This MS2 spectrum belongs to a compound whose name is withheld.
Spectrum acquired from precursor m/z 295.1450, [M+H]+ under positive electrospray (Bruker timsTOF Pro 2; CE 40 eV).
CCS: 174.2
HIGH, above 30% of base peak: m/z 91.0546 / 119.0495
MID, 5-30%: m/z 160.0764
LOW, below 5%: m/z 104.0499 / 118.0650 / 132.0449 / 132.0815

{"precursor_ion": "C18H19N2O2+", "formula": "C18H18N2O2", "name": "3-methyl-N-(2-oxo-1-phenylpyrrolidin-3-yl)benzamide", "smiles": "Cc1cccc(C(=O)NC2CCN(c3ccccc3)C2=O)c1"}
